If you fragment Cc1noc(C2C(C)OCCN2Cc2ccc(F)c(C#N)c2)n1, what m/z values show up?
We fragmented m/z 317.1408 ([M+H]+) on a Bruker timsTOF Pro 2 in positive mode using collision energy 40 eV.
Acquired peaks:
[233.108, 100] "C13H14FN2O+"
[134.040, 96] "C8H5FN+"
[206.042, 76]
[163.020, 9]
[223.128, 3]
